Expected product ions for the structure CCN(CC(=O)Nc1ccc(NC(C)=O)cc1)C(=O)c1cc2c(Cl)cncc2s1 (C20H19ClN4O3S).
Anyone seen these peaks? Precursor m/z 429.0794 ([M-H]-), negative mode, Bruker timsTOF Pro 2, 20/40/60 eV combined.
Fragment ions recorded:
strong (>30%): 167.968 [C7H3ClNS-] 260.105 [C13H14N3O3-]
medium (5-30%): 231.066
weak (<5%): 218.093 [C11H12N3O2-] 253.021 [C11H10ClN2OS-]
Ion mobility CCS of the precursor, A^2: 205.4
